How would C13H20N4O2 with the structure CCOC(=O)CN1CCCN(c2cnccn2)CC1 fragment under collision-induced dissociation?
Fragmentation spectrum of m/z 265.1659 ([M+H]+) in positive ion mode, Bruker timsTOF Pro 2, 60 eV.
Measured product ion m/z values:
- 70.065,9 C4H8N+
- 79.029,100 C4H3N2+
- 81.044,37 C4H5N2+
- 88.076,4 C4H10NO+
- 95.060,12 C5H7N2+
- 106.039,6 C5H4N3+
- 108.057,99 C5H6N3+
- 120.056,11 C6H6N3+
- 122.071,18 C6H8N3+
- 134.071,7 C7H8N3+
- 136.090,5
- 148.087,17 C8H10N3+
CCS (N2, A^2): 158.7
